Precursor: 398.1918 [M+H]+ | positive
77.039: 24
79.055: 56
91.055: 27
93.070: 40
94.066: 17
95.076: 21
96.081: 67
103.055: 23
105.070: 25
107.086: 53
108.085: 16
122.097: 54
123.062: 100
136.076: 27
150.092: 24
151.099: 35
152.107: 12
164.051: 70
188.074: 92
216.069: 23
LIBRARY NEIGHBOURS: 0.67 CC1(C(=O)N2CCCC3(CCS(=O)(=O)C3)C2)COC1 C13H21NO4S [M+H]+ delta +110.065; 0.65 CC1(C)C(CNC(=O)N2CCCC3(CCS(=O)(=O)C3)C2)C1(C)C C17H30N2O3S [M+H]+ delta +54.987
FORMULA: C19H28FN3O3S
FRAGMENTS: 188.074 C8H14NO2S+, 164.051 C9H7FNO+, 123.062 C8H8F+, 96.081 C6H10N+, 79.055 C6H7+
DIAGNOSTIC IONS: 91.055 = benzyl/tropylium
RDBE: 7
GROUPS: sulfone; tertiary amine; urea; benzene ring; piperidine; aryl fluoride
SMILES: CN(C)Cc1cc(CNC(=O)N2CCCC3(CCS(=O)(=O)C3)C2)ccc1F
INSTRUMENT: Bruker timsTOF Pro 2
COLLISION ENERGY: 60 eV
CCS: 184.0
